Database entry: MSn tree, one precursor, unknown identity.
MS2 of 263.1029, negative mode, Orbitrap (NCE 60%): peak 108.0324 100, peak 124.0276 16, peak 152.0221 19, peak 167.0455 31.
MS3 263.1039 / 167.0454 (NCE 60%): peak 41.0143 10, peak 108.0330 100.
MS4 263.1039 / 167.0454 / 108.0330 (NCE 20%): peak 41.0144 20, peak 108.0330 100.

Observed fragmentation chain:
C13H15N2O4-, minus C6H8O gives C7H7N2O3-, minus C2H3O2 gives C5H4N2O-
1. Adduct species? [M-H]-
2. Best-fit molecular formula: C13H16N2O4
3. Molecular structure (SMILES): Oc1cc(C(=O)OC)cnc1NC(=O)C(C)C1CC1
